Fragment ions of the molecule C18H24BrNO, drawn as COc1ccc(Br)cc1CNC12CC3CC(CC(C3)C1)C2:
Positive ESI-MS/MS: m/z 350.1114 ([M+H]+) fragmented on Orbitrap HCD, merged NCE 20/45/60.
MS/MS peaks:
67.054 3
79.054 7
93.070 10
107.085 9
135.117 100
168.965 6
198.976 16
350.111 22
